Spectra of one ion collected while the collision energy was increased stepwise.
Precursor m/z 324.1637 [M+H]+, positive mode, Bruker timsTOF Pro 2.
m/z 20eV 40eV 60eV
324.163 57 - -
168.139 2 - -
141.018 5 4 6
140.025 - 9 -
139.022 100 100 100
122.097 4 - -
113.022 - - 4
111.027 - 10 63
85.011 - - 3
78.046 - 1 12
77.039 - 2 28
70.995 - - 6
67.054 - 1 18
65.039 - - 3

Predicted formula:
C17H25NO3S
Enter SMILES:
CCOC1CC(O)C12CCN(C(=O)c1cc(C)sc1C)CC2
